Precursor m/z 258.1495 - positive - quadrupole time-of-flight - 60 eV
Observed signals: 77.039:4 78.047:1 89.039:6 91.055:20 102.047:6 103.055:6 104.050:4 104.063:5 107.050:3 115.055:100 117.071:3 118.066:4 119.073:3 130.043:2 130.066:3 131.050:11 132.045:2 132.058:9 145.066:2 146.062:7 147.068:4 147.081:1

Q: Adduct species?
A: [M+H-NH3]+
Q: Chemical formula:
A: C16H22N2O2
Q: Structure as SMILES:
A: COc1cccc2c1CCC2(N)C(=O)NC1CCCC1
